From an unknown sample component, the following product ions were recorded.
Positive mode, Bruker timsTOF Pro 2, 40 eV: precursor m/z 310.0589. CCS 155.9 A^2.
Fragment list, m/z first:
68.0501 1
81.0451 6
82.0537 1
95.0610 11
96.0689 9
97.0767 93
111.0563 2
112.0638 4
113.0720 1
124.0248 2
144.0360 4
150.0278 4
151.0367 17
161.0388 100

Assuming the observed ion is [M+H]+, M is 310.0589 - 1.0073 = 309.0516 Da.
Mass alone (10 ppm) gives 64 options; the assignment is C9H10F3N5O2S, error +2.9 ppm, RDBE 6.
Fragment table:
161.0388 C5H9N2O2S+, loss of C4H2F3N3
150.0278 C4H3F3N3+, loss of C5H8N2O2S
97.0767 C5H9N2+, loss of C4H2F3N3O2S
81.0451 C4H5N2+, loss of C5H6F3N3O2S
Putative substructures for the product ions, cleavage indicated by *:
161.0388 *S(=O)(=O)c1c(C)cnn1C
150.0278 *Nc1c[nH]nc1C(F)(F)F
97.0767 *c1c(C)cnn1C
Confirmed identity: 1,4-dimethyl-N-[3-(trifluoromethyl)-1H-pyrazol-4-yl]-1H-pyrazole-5-sulfonamide, C9H10F3N5O2S, Cc1cnn(C)c1S(=O)(=O)Nc1c[nH]nc1C(F)(F)F
